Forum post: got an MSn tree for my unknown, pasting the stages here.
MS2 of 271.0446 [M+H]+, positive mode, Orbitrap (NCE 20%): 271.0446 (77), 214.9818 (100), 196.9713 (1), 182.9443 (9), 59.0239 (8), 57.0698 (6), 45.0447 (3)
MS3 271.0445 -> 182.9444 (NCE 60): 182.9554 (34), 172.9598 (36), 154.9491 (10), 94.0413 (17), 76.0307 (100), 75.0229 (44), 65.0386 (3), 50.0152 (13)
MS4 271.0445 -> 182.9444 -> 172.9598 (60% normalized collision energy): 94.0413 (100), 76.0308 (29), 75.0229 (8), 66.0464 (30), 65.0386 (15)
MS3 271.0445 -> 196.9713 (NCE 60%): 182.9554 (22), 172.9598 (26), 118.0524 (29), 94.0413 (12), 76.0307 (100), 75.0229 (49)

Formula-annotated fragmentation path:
C11H16BrN2O+ -(C4H12N2)-> C7H4BrO+
C11H16BrN2O+ -(C4H10O)-> C7H6BrN2+
formula: C11H15BrN2O
class: Benzenoids > Benzene and substituted derivatives > Benzoic acids and derivatives
smiles: CCCCNNC(=O)c1ccc(Br)cc1
